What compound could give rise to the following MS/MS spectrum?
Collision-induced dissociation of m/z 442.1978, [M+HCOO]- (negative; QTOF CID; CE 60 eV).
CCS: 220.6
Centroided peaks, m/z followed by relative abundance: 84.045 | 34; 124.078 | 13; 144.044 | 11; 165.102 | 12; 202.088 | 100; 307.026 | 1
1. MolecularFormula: C22H27N3O4
2. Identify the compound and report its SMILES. CCCCN1C(=O)c2ccc(C(=O)N3CCC(NC(=O)C4CC4)CC3)cc2C1=O
